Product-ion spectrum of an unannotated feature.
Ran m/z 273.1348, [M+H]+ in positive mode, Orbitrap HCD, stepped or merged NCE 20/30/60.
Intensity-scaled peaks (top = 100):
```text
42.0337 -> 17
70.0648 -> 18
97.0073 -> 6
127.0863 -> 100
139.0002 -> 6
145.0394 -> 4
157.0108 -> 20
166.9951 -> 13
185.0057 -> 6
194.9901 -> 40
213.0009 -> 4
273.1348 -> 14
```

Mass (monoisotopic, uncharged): 272.1273. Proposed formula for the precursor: C14H17N4O2+. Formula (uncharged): C14H16N4O2. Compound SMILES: CC1CN(c2nc(-c3ccccc3)no2)CC(=O)N1C. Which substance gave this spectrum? 1,6-dimethyl-4-(3-phenyl-1,2,4-oxadiazol-5-yl)piperazin-2-one.
